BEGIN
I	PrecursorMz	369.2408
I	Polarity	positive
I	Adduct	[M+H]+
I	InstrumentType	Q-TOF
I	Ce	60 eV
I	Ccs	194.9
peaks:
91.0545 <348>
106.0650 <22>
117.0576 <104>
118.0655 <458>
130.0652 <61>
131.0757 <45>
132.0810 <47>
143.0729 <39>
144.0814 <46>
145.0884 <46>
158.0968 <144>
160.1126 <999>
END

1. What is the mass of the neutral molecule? 368.2325
2. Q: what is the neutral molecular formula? C20H28N6O
3. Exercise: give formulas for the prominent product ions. 160.1126 C11H14N+; 158.0968 C11H12N+; 118.0655 C8H8N+; 117.0576 C8H7N+; 91.0545 C7H7+
4. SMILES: CN(Cc1ccccc1N1CCCC1)C(=O)c1cn(C2CCNCC2)nn1
